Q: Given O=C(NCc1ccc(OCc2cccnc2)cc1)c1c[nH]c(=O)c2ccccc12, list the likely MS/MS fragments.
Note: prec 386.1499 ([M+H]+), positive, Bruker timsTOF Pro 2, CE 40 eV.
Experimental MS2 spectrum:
92.0504 | 100 "C6H6N+"
172.0397 | 19 "C10H6NO2+"
198.0913 | 8 "C13H12NO+"
186.0926 | 2 "C12H12NO+"
CCS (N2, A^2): 182.4
